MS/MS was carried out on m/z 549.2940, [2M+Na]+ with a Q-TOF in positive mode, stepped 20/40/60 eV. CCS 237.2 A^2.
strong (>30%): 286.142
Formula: C15H21NO3
Precursor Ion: C30H42N2NaO6+
